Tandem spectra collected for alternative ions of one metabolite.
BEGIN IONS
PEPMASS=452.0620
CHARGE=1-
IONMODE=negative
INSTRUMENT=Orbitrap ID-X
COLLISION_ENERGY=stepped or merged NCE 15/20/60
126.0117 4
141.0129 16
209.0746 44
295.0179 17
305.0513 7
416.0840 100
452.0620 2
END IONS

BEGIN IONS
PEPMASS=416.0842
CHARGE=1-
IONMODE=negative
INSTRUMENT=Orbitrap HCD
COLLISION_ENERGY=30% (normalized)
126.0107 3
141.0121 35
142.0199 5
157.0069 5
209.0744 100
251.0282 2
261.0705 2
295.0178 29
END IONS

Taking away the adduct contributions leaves 417.0926 from 452.0620 as [M+Cl]-; 417.0915 from 416.0842 as [M-H]-.
1. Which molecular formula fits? C20H20ClN3O3S
2. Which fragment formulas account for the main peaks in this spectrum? from the [M+Cl]- precursor, 416.0840 C20H19ClN3O3S-; 209.0746 C10H13N2OS-; 141.0129 C5H5N2OS-; 126.0117 C6H5ClN-
3. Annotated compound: N-[1-(4-chlorophenyl)-2,5-dioxo-3-pyrrolidinyl]-N-(4-methoxybenzyl)-N'-methylthiourea
4. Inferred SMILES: CNC(=S)N(Cc1ccc(OC)cc1)C1CC(=O)N(c2ccc(Cl)cc2)C1=O
